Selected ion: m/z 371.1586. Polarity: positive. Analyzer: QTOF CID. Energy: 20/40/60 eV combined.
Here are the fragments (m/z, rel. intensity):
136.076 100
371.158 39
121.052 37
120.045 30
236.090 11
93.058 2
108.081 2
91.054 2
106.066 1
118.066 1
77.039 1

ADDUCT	[M+H]+
PRECURSOR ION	C18H22F3N2O3+
FORMULA	C18H21F3N2O3
SMILES	COc1ccccc1N1CC(C(=O)N2CCC(C(F)(F)F)CC2)CC1=O
